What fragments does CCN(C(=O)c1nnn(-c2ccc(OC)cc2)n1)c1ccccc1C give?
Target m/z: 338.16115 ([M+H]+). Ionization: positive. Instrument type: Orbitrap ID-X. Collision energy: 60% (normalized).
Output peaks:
[
(67.05383 33) [C5H7+]
(77.03820 38) [C6H5+]
(91.05381 61) [C7H7+]
(92.02523 127)
(95.04871 546) [C6H7O+]
(105.04428 87)
(106.06468 58) [C7H8N+]
(108.04397 60)
(120.04393 32)
(122.05957 999)
(125.05927 46)
(134.05962 147) [C8H8NO+]
]
